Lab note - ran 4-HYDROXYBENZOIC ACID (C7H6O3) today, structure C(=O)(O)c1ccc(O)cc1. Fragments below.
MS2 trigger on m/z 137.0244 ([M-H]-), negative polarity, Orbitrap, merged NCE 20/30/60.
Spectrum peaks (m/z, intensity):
HIGH (> 30 %):
93.0341
MID (5–30 %):
137.0239	65.0392
